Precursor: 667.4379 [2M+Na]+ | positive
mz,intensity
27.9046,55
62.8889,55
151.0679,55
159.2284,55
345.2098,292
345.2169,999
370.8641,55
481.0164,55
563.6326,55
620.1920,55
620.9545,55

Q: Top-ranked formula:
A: C18H30N2O3
Q: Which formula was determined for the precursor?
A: C36H60N4NaO6+
Q: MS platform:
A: Bruker timsTOF Pro 2
Q: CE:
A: 20 eV
Q: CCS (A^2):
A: 265.3
